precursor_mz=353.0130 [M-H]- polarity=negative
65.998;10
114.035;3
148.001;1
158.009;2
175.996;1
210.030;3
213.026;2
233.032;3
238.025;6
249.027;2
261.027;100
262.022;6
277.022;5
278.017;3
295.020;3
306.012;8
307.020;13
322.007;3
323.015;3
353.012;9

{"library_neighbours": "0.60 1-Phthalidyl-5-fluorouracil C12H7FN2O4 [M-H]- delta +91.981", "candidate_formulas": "C8H6ClF3N8O3 (-0.2 ppm), C18H8ClFN2O3 (-1.3 ppm), C11H13ClF5O3P (-2.3 ppm), C13H5F3N4O5 (-2.6 ppm), C9H17Cl2FN2O5S (-4.7 ppm); 77 CHNOPSFCl formulas within 5 ppm", "formula": "C13H5F3N4O5", "groups": "nitrile; nitro; benzene ring; pyridine; trifluoromethyl", "smiles": "N#Cc1c(C(F)(F)F)c([N+](=O)[O-])c(-c2cccc([N+](=O)[O-])c2)[nH]c1=O", "name": "SynuClean-D", "instrument": "Orbitrap ID-X", "collision_energy": "NCE 45%"}
